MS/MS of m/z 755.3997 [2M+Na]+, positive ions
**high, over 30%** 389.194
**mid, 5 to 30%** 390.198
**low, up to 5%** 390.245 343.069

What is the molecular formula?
C21H26N4O2
Exercise: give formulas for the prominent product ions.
389.194 C21H26N4NaO2+
MS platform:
Bruker timsTOF Pro 2
Energy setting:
60 eV
Collision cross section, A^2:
274.0
